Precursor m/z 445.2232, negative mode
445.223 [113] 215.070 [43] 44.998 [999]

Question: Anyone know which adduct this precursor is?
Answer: [M+HCOO]-
Question: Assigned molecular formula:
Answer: C24H32O5
Question: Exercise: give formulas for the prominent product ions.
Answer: 215.070 C13H11O3-
Question: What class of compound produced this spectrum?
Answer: Lipids and lipid-like molecules > Steroids and steroid derivatives
Question: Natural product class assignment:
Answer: Terpenoids / Steroids
Question: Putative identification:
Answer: Desacetylcinobufagin
Question: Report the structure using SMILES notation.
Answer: CC12CCC(O)CC1CCC1C2CCC2(C)C(c3ccc(=O)oc3)C(O)C3OC132
Question: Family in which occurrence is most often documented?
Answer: Bufonidae
Question: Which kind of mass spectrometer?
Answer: Orbitrap ID-X
Question: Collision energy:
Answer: 15% (normalized)
